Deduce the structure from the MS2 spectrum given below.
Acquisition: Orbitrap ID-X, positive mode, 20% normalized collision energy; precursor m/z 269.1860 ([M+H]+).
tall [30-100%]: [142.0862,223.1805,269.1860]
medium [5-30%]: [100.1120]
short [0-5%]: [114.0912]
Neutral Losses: CH2O2 (formic acid (or H2O + CO)) to 223.1805
Formula: C14H24N2O3
Smiles: CC1CCN(C(=O)CN2CCCC2(C)C(=O)O)CC1
